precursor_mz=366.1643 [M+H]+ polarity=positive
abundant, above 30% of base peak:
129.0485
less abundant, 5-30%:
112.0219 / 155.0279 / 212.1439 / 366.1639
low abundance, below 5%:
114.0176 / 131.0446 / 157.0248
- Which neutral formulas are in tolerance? C18H21F6N (-2.2 ppm), C21H23N3OS (+2.3 ppm), C11H27ClF2N5O2P (+3.1 ppm), C10H20F5N7O2 (-7.8 ppm); 68 CHNOPSFCl formulas within 10 ppm
- Give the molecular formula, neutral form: C21H23N3OS
- Proposed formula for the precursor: C21H24N3OS+
- List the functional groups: urea; benzene ring; thiazole
- Annotated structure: Cc1csc(CNC(=O)NCCC(c2ccccc2)c2ccccc2)n1
- Chemical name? 1-(3,3-diphenylpropyl)-3-[(4-methyl-1,3-thiazol-2-yl)methyl]urea
- Instrument: Bruker timsTOF Pro 2
- CE: 20 eV
- CCS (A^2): 190.9
